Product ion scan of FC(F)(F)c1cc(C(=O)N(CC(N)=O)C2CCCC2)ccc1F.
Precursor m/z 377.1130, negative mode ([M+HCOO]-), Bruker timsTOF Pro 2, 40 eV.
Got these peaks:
219.0316:999[C9H5F4NO-] 248.0892:902[C14H12F2NO-] 291.0966:901 288.1014:278[C14H14F4NO-] 228.0832:250[C14H11FNO-] 163.0177:174[C7H3F4-] 180.0265:166 167.0833:125 268.0964:120 98.0125:102[C3H2N2O2-] 202.0165:52 271.0874:46[C13H11F4N2-] 174.0221:34 289.0770:28 292.0942:27 244.0275:24
